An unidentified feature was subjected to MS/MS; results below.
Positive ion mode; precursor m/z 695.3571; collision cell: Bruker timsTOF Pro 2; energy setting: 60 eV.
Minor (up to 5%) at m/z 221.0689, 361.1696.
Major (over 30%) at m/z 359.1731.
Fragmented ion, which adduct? [2M+Na]+. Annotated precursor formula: C42H48N4NaO4+. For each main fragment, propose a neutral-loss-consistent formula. 359.1731 C21H24N2NaO2+. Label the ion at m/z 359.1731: C21H24N2NaO2+. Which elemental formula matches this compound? C21H24N2O2. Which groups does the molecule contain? amide, aniline nitrogen, benzene ring, morpholine. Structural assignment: O=C(NCC1CC1c1ccccc1)c1ccccc1N1CCOCC1. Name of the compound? 2-(morpholin-4-yl)-N-[(2-phenylcyclopropyl)methyl]benzamide.
